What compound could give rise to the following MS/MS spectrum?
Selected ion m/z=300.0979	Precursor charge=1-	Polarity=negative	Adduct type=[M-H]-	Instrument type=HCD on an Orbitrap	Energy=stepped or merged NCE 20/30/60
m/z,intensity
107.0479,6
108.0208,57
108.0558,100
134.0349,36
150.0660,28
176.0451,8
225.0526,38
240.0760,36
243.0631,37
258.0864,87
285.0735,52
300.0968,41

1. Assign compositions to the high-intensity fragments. 285.0735 C14H11N3O4-; 258.0864 C13H12N3O3-; 225.0526 C12H7N3O2-
2. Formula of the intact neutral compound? C15H15N3O4
3. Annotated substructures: amide; methoxy; benzene ring; pyridine
4. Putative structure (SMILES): COc1ccc(Oc2ncccc2NC(C)=O)c(C(N)=O)c1
5. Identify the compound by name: 2-{[3-(acetylamino)-2-pyridinyl]oxy}-5-methoxybenzamide
